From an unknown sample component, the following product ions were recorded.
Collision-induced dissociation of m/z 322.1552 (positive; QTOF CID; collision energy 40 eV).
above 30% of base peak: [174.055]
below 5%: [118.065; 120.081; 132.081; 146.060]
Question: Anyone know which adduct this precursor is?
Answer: [M+H]+
Question: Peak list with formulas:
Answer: 174.055 C10H8NO2+, 146.060 C9H8NO+, 120.081 C8H10N+
Question: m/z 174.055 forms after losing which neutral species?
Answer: C9H12N2
Question: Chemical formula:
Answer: C19H19N3O2
Question: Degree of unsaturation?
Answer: 12
Question: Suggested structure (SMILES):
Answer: O=C1CCc2cc(C(=O)Nc3ccc4c(c3)CNCC4)ccc2N1
